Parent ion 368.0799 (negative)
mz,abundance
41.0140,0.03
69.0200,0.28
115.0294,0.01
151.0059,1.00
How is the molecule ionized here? [M+Cl]-. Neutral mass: 333.1105. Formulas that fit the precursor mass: C14H16ClN7O (0.0 ppm), C15H19F3NO2P (-0.2 ppm), C11H19N5O5S (-0.6 ppm); 36 CHNOPSFCl formulas within 5 ppm. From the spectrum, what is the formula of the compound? C14H16ClN7O. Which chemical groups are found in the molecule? amide; benzene ring; imidazole; aryl chloride. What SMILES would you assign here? O=C(CCCn1cnnn1)NCCn1cnc2cc(Cl)ccc21. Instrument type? Orbitrap ID-X. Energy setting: 60% (normalized).
